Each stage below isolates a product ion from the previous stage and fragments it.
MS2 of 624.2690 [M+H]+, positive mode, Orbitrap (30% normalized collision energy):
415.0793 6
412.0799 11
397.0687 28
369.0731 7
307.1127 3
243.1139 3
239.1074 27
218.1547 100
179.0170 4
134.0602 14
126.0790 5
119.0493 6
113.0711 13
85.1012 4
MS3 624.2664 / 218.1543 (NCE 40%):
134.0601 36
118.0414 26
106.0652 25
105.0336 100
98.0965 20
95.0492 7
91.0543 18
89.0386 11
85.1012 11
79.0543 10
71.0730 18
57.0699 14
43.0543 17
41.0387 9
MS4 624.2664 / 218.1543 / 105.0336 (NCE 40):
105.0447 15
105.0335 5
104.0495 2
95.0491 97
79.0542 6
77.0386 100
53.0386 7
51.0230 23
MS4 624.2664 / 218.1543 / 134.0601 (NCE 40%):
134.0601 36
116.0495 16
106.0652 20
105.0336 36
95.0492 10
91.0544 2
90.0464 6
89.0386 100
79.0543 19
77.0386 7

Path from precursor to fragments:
C32H42N5O4S2+, minus C18H22N4O3S2 gives C14H20NO+, minus C7H15N gives C7H5O+
C32H42N5O4S2+, minus C18H22N4O3S2 gives C14H20NO+, minus C6H12 gives C8H8NO+
1. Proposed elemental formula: C32H41N5O4S2
2. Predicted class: Benzenoids > Benzene and substituted derivatives > Toluenes
3. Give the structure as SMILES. COc1cc(C)c(Sc2cnc(NC(=O)c3ccc(CNC(C)C(C)(C)C)cc3)s2)cc1C(=O)N1CCN(C(C)=O)CC1
